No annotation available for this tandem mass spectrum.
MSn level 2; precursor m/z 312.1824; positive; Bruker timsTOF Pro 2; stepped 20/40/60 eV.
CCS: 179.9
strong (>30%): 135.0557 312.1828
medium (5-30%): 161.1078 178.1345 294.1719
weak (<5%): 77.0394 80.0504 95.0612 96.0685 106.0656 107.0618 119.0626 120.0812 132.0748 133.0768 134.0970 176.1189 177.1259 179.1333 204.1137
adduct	[M+H]+
formula	C17H21N5O
groups	amide; aniline nitrogen; pyridine; piperidine; pyrazole
smiles	O=C(Nc1ccc(N2CCCCC2)cn1)c1n[nH]c2c1CCC2
